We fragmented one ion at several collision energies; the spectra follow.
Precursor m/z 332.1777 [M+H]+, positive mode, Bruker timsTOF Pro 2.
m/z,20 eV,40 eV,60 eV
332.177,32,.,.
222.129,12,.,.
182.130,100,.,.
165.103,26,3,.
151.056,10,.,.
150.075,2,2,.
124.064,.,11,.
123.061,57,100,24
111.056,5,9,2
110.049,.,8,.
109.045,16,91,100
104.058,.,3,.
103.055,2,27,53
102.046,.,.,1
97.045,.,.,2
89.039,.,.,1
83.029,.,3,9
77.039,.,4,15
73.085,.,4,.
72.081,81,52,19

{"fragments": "222.129 C13H17FNO+, 123.061 C8H8F+, 109.045 C7H6F+, 103.055 C8H7+, 77.039 C6H5+, 72.081 C4H10N+", "formula": "C18H22FN3O2", "smiles": "C1CC1c1noc(C(NC(=O)CCc2ccc(F)cc2)C(C)C)n1"}
